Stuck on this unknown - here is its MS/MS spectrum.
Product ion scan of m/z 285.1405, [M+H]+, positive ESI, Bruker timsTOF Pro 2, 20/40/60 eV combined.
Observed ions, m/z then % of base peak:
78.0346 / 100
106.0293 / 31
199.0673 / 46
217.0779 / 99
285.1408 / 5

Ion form [M+H]+; neutral M computed as 285.1405 - 1.0073 = 284.1332.
Of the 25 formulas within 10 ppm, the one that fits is C17H17FN2O (+2.6 ppm, RDBE 10).
Main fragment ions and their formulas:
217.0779 C12H10FN2O+, loss of C5H8
199.0673 C12H8FN2+, loss of C5H10O
106.0293 C6H4NO+, loss of C11H14FN
Bond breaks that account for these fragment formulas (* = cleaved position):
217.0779 *N(C(=O)c1ccccn1)c1ccccc1F
106.0293 *C(=O)c1ccccn1
The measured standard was N-cyclopentyl-N-(2-fluorophenyl)pyridine-2-carboxamide (C17H17FN2O), SMILES O=C(c1ccccn1)N(c1ccccc1F)C1CCCC1.
